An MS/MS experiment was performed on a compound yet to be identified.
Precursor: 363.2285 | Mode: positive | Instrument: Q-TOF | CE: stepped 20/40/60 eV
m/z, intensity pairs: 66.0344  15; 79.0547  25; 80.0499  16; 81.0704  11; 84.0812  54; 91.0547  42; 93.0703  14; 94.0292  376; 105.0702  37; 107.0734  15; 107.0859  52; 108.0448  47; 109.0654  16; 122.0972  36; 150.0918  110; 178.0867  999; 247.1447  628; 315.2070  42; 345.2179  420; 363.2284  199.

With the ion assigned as [M+H]+, the free molecule has mass 363.2285 - 1.0073 = 362.2212.
Of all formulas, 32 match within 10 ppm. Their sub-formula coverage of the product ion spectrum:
C20H30N2O4 +1.8 ppm, 100%
C13H27FN8O3 +6.1 ppm, 66%
C16H26N8O2 +9.3 ppm, 84%
Given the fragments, C20H30N2O4 is the most plausible formula (+1.8 ppm; RDBE 7).
Reading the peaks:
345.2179 C20H29N2O3+, loss of water (H2O)
247.1447 C14H19N2O2+, loss of C6H12O2
178.0867 C10H12NO2+, loss of C10H19NO2
150.0918 C9H12NO+, loss of C11H19NO3
94.0292 C5H4NO+, loss of C15H27NO3
Portions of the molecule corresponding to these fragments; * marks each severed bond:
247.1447 *C1CCCN1C(=O)c1cc(O)nc(CC(C)C)c1
178.0867 *C(=O)c1cc(O)nc(CC(C)C)c1
150.0918 *c1cc(O)nc(CC(C)C)c1
94.0292 *c1cc(*)nc(O)c1
This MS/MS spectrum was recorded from CC(C)Cc1cc(C(=O)N2CCCC2C2COCCC2(C)O)cc(O)n1, which has the formula C20H30N2O4.
Caveat: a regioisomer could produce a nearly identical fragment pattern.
